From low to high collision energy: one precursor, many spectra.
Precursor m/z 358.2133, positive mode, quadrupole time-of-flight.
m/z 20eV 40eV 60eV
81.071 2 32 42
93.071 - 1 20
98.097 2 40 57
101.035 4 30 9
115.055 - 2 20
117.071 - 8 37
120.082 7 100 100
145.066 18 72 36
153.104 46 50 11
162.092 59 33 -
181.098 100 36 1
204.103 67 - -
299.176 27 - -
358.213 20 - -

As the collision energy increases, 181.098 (C9H13N2O2+) gives way to 120.082 (C8H10N+) as the dominant ion.
{"adduct": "[M+H]+", "fragments": "299.176 C18H23N2O2+, 204.103 C12H14NO2+, 181.098 C9H13N2O2+, 162.092 C10H12NO+, 153.104 C8H13N2O+, 145.066 C10H9O+, 120.082 C8H10N+, 117.071 C9H9+", "formula": "C20H27N3O3", "name": "N-[1-(4-methylphenyl)-3-oxo-3-(3-oxo-decahydroquinoxalin-1-yl)propyl]acetamide", "smiles": "CC(=O)NC(CC(=O)N1CC(=O)NC2CCCCC21)c1ccc(C)cc1"}
